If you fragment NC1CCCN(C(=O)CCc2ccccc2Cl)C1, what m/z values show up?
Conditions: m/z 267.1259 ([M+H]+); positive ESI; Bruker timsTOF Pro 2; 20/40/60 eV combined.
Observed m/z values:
BIG PEAKS, > 30 %: 84.081, 139.031, 250.100, 267.126
MID-SIZE PEAKS, 5–30 %: 77.039, 103.055, 125.016
SMALL PEAKS, ≤ 5 %: 101.108
CCS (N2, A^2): 156.0
